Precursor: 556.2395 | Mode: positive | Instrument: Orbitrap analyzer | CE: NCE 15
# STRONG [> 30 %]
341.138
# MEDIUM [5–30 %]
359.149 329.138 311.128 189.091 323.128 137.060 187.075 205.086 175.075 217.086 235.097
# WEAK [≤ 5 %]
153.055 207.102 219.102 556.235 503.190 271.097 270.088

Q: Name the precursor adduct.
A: [M+NH4]+
Q: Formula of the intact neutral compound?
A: C26H34O12
Q: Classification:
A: Lignan glycosides
Q: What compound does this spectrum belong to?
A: challenge-125
Q: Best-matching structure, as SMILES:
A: COc1cc(C(O)C2COC(c3ccc(OC4OC(CO)C(O)C(O)C4O)c(OC)c3)C2CO)ccc1O
